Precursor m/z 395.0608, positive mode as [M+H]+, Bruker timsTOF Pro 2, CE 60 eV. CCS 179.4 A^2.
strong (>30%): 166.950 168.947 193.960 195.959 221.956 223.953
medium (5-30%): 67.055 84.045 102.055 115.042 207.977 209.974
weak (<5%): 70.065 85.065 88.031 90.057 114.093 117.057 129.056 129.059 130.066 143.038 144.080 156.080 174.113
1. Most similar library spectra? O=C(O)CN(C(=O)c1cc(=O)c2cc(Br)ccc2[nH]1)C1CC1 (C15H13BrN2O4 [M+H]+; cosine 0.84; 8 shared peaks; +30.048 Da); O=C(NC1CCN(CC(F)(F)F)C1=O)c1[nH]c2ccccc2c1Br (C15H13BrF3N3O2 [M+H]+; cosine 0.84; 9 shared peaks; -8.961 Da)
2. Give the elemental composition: C17H19BrN2O4
3. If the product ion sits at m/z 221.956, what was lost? C8H15NO3
4. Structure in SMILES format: O=C(O)CCN(C(=O)c1[nH]c2ccccc2c1Br)C1CCOCC1
